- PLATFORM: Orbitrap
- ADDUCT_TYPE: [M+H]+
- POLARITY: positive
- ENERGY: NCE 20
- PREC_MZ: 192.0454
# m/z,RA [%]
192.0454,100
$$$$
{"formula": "C10H6FNO2"}
